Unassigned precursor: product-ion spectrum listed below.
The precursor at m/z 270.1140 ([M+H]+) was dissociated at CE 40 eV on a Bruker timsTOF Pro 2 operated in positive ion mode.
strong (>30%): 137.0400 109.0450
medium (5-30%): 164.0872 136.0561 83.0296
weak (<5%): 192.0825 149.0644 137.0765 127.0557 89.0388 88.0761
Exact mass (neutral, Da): 269.1063. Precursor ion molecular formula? C13H17FNO4+. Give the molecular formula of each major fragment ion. 164.0872 C10H11FN+; 137.0400 C8H6FO+; 109.0450 C7H6F+. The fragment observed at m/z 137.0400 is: C8H6FO+. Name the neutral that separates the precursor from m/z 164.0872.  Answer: C3H6O4. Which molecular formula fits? C13H16FNO4. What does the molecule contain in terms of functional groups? carboxylic acid; amide; methoxy; benzene ring; aryl fluoride. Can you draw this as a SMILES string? c1c(F)cc(C)cc1C(=O)NC(C)(COC)C(=O)O.
